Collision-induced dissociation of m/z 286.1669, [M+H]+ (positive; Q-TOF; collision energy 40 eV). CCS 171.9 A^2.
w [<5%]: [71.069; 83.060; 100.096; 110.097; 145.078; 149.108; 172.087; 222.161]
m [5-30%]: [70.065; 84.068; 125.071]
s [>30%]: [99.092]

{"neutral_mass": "285.1590", "precursor_ion": "C15H20N5O+", "fragments": "125.071 C6H9N2O+; 99.092 C5H11N2+; 84.068 C4H8N2+; 70.065 C4H8N+", "formula": "C15H19N5O", "rdbe": "9", "groups": "amide; secondary amine; tertiary amine; benzene ring; piperazine; pyrazole", "smiles": "N(C(=O)C1CNCCN1C)c1c[nH]nc1-c1ccccc1"}
